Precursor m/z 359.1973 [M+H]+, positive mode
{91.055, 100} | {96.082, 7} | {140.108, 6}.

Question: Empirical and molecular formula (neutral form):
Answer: C20H26N2O4
Question: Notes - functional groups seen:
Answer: carboxylic acid, amide, lactam, benzene ring, piperidine
Question: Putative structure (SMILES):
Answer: O=C(O)CCC1CCCN(C(=O)C2CC(=O)N(Cc3ccccc3)C2)C1
Question: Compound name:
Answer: 3-[1-(1-benzyl-5-oxopyrrolidine-3-carbonyl)piperidin-3-yl]propanoic acid
Question: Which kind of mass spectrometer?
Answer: Bruker timsTOF Pro 2
Question: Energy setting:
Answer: 60 eV
Question: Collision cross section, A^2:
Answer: 183.6
